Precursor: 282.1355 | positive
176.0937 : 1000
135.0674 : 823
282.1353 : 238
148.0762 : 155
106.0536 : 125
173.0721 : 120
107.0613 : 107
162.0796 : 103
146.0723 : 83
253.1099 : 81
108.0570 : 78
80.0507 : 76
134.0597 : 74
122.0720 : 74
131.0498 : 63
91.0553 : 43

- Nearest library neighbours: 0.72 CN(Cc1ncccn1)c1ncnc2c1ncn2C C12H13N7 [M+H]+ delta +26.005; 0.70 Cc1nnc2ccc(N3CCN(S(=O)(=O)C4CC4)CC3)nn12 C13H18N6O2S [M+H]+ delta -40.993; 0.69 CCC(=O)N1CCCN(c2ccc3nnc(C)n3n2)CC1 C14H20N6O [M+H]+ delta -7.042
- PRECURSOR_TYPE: [M+H]+
- Elemental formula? C15H15N5O
- Identify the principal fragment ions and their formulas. 176.0937 C8H10N5+, 148.0762 C9H10NO+, 135.0674 C6H7N4+
- Annotated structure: Cc1nc2ccc(N3CCOc4ccccc4C3)nn2n1
- Instrument: Bruker timsTOF Pro 2
- Which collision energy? 40 eV
- CCS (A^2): 166.2
